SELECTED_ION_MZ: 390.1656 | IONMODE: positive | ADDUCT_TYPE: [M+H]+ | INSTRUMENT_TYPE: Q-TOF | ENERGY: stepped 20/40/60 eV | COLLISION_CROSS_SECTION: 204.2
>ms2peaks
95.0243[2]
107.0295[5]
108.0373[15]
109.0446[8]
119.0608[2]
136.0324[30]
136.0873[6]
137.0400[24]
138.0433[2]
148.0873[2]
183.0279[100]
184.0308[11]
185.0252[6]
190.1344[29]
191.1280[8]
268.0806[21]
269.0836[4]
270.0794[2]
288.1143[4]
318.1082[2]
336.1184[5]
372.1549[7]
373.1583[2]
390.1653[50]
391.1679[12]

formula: C20H24FN3O2S
smiles: C(C1CC1)n1cc(C2OCCC2NC(=O)c2ccc(F)c(CSC)c2)cn1
